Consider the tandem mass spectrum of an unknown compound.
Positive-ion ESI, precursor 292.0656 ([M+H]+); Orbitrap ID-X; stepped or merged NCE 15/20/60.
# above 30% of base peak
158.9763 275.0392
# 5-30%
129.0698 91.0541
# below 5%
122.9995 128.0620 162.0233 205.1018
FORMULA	C16H15Cl2N
GROUPS	primary amine; benzene ring; aryl chloride
SMILES	NC1CCC(c2ccc(Cl)c(Cl)c2)c2ccccc21
NAME	Dasotraline
